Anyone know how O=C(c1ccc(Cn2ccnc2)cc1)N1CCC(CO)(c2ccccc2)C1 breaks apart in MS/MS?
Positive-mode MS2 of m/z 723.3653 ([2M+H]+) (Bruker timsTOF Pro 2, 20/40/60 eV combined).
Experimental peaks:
266.155 = 6%
276.141 = 3%
294.150 = 38%
362.188 = 100%
